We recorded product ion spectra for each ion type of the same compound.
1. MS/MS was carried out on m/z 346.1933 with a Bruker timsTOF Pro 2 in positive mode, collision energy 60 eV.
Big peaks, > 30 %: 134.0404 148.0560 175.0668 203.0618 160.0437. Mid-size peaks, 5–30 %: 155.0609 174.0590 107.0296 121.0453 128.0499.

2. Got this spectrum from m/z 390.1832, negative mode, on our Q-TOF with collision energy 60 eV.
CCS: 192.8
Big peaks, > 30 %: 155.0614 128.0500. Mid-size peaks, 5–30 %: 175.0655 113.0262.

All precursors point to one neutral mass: 345.1860 from 346.1933 as [M+H]+; 345.1850 from 390.1832 as [M+HCOO]-.
1. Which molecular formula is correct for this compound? C19H24FN3O2
2. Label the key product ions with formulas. from the [M+H]+ precursor, 203.0618 C11H8FN2O+; 175.0668 C10H8FN2+; 160.0437 C9H5FN2+; 148.0560 C9H7FN+; 134.0404 C8H5FN+
3. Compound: rac-2-fluoro-N-{2-[(1R,2R)-2-hydroxycyclohexyl]ethyl}-5-(1-methyl-1H-pyrazol-4-yl)benzamide
4. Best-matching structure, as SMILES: Cn1cc(-c2ccc(F)c(C(=O)NCCC3CCCCC3O)c2)cn1
